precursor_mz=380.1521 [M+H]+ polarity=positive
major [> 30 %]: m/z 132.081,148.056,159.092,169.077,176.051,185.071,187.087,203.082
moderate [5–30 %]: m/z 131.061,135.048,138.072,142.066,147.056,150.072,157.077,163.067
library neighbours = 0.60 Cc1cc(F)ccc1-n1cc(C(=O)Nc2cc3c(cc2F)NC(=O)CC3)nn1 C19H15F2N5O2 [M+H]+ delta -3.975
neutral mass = 379.1445
candidate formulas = C13H23F5N3O2P (0.0 ppm), C20H18FN5O2 (+1.0 ppm), C16H27Cl2F4N (-2.2 ppm), C12H25N7O3S2 (-3.2 ppm), C19H22FNO6 (+4.5 ppm); 93 CHNOPSFCl formulas within 10 ppm
formula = C20H18FN5O2
fragments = 203.082 C11H11N2O2+, 185.071 C11H9N2O+, 159.092 C10H11N2+
smiles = Cc1cc(F)ccc1-n1cc(C(=O)Nc2ccc3c(c2)CCCC(=O)N3)nn1
instrument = Bruker timsTOF Pro 2
collision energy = 40 eV
ccs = 206.1
